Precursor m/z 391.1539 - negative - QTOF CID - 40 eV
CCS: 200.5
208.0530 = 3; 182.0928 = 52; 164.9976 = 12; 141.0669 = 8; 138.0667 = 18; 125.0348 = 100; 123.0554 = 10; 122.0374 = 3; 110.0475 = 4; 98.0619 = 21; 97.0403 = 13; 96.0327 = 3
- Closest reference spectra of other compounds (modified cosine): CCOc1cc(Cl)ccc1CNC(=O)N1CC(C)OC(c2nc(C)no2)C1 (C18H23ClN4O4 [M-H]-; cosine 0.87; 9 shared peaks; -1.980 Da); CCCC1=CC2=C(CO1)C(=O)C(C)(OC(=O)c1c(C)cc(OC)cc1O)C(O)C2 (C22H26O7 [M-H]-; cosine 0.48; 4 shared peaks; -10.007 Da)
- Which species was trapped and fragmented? [M-H]-
- Candidate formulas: C19H25ClN4O3 (-0.9 ppm), C15H21ClN10O (+6.0 ppm), C14H25FN6O4S (-7.7 ppm), C13H31ClFN4O2PS (+8.6 ppm); 128 CHNOPSFCl formulas within 10 ppm
- Suggest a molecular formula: C19H25ClN4O3
- Formula, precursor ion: C19H24ClN4O3-
- Fragment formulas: 208.0530 C11H11ClNO-; 182.0928 C8H12N3O2-; 141.0669 C6H9N2O2-; 138.0667 C6H8N3O-; 125.0348 C5H5N2O2-; 123.0554 C6H7N2O-; 97.0403 C4H5N2O-
- Tentative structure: Cc1noc(C2CN(C(=O)NC(c3ccccc3Cl)C(C)C)CC(C)O2)n1
